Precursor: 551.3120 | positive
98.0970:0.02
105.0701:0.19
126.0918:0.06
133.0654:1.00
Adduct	[2M+H]+
Formula	C16H21NO3
Precursor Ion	C32H43N2O6+
Smiles	CCN1CC(COC(=O)c2cccc(C)c2C)CC1=O
Name	(1-ethyl-5-oxopyrrolidin-3-yl)methyl 2,3-dimethylbenzoate
Instrument	Bruker timsTOF Pro 2
Collision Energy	60 eV
Ccs	228.3
